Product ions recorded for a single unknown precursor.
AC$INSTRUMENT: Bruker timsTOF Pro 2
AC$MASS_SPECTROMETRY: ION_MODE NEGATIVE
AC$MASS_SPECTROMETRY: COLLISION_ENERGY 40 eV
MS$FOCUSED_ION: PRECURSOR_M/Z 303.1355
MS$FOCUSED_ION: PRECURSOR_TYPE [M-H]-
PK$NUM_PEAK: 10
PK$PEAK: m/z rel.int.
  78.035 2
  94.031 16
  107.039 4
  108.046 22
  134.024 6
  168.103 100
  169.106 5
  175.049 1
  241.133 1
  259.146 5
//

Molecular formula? C16H20N2O4
Resolved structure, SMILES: O=C(O)C1CC2CCCCC2N1C(=O)Cn1ccccc1=O
